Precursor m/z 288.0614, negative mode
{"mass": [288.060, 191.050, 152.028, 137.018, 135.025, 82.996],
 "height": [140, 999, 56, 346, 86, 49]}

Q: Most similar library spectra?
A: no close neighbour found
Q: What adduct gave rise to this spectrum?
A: [M-H]-
Q: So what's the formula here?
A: C14H12FN3OS
Q: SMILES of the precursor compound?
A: Fc1ccc(Cc2nnc(NCc3ccsc3)o2)cc1
Q: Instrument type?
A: Bruker timsTOF Pro 2
Q: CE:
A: 20/40/60 eV combined
Q: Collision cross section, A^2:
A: 172.1
